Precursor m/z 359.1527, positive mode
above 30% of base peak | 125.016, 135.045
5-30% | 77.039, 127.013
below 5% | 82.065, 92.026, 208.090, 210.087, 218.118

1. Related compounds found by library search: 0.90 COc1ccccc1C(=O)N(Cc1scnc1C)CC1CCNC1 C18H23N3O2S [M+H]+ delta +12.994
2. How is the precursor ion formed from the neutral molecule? [M+H]+
3. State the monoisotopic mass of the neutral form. 358.1448
4. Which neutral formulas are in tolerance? C12H25Cl2FN6O (+0.9 ppm), C20H23ClN2O2 (+1.7 ppm), C12H28Cl2N6S (-5.3 ppm); 77 CHNOPSFCl formulas within 10 ppm
5. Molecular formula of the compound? C20H23ClN2O2
6. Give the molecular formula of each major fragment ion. 135.045 C8H7O2+; 125.016 C7H6Cl+; 77.039 C6H5+
7. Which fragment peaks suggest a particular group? 135.045 = methylenedioxybenzyl or methoxybenzoyl, 125.016 = chlorobenzyl, 77.039 = phenyl
8. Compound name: N-{1-[(4-chlorophenyl)methyl]piperidin-4-yl}-2-methoxybenzamide
9. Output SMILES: COc1ccccc1C(=O)NC1CCN(Cc2ccc(Cl)cc2)CC1
10. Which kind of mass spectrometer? Bruker timsTOF Pro 2
11. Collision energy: 40 eV
12. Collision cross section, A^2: 188.0
